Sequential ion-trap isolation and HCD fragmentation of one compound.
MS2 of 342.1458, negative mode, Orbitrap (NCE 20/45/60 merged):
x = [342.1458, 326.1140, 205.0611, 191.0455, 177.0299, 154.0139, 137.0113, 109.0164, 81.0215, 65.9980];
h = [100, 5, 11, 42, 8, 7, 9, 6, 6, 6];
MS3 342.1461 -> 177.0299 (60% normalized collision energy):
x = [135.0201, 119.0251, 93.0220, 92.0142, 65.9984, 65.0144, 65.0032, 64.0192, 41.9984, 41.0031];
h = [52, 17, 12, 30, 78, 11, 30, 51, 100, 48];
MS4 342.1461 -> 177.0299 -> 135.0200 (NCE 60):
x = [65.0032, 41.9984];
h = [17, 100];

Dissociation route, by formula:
C18H20N3O4- -(C10H15NO)-> C8H5N2O3- -(C2H2O)-> C6H3N2O2-
1. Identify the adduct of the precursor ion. [M-H]-
2. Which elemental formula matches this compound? C18H21N3O4
3. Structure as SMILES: COc1cccc(N2CCN(C(=O)c3c[nH]c(=O)cc3OC)CC2)c1
